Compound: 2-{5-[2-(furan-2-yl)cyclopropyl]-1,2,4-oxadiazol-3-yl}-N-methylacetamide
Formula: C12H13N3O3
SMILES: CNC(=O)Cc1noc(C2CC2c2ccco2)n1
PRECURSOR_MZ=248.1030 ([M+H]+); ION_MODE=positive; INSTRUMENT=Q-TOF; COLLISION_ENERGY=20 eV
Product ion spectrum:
major (> 30 %): 248.104 230.093 191.082 135.044 114.066. moderate (5–30 %): 217.061 189.066 180.077 123.056 122.060 107.049 97.040 79.055. minor (≤ 5 %): 166.062 163.087.
Collision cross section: 158.2
